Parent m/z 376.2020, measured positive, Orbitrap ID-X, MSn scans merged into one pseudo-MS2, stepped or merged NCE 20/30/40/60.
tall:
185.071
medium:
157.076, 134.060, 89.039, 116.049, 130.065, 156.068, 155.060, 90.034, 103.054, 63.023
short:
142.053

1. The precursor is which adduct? [M+H]+
2. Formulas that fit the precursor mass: C23H25N3O2 (+0.1 ppm), C15H26F5N3O2 (+0.5 ppm), C15H29N5O4S (+1.9 ppm), C21H30NO3P (-4.3 ppm); 29 CHNOPSFCl formulas within 5 ppm
3. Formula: C23H25N3O2
4. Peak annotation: 185.071 C11H9N2O+; 157.076 C10H9N2+; 156.068 C10H8N2+; 155.060 C10H7N2+; 134.060 C8H8NO+; 130.065 C9H8N+; 116.049 C8H6N+; 89.039 C7H5+
5. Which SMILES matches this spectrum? Cc1ccn(-c2ccc(C(=O)N3CCC(COc4ccccc4)CC3)cc2)n1
